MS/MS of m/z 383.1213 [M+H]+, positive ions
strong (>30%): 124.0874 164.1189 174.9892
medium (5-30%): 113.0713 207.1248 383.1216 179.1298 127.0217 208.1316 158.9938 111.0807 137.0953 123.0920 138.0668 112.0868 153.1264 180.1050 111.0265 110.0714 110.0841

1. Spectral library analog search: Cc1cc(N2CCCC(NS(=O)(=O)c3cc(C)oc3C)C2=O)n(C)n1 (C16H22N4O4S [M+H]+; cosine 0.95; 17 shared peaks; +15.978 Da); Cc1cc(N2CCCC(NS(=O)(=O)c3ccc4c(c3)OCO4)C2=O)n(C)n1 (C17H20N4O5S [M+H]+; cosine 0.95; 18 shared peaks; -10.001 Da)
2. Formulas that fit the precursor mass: C16H22N4O3S2 (+1.8 ppm), C13H18ClF3N6O2 (+2.2 ppm), C13H20F6N2O2S (-2.5 ppm), C19H18F4N2S (+3.5 ppm), C11H26Cl2FN4O3P (+9.6 ppm); 152 CHNOPSFCl formulas within 10 ppm
3. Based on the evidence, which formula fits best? C16H22N4O3S2
4. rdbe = 8
5. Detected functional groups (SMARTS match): lactam; sulfonamide; thiophene; pyrazole
6. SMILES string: Cc1cc(N2CCCC(NS(=O)(=O)c3cc(C)c(C)s3)C2=O)n(C)n1
7. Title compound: N-[1-(1,3-dimethyl-1H-pyrazol-5-yl)-2-oxopiperidin-3-yl]-4,5-dimethylthiophene-2-sulfonamide
8. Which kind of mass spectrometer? Bruker timsTOF Pro 2
9. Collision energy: 40 eV
10. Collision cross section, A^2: 191.8
